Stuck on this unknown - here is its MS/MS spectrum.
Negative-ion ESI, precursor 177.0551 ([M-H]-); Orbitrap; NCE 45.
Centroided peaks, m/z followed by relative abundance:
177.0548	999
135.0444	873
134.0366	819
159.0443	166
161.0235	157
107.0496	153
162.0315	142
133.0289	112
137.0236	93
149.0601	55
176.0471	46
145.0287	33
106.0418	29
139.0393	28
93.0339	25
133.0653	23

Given [M-H]-, one obtains M = 177.0551 + 1.0073 = 178.0624 Da.
A 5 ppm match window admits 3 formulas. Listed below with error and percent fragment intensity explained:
C5H11ClN4O +1.3 ppm, 0%
C8H12F2S -2.3 ppm, 17%
C10H10O3 -3.5 ppm, 100%
Result: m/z 135.0444 explained (C8H7O2-, C10H10O3); not explained (C8H12F2S).
Fragment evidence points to C10H10O3; deviation -3.5 ppm, 6 rings plus double bonds.
How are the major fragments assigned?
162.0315 C9H6O3-, loss of a methyl radical (CH3)
161.0235 C9H5O3-, loss of CH4
159.0443 C10H7O2-, loss of water (H2O)
149.0601 C9H9O2-, loss of carbon monoxide (CO)
145.0287 C9H5O2-, loss of CH4O
135.0444 C8H7O2-, loss of C2H2O
134.0366 C8H6O2-, loss of C2H3O
133.0289 C8H5O2-, loss of C2H4O
107.0496 C7H7O-, loss of C3H2O2
Assigned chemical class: Cinnamic acids and derivatives
The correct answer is Osmundacetone, C10H10O3, SMILES CC(=O)C=Cc1ccc(O)c(O)c1.
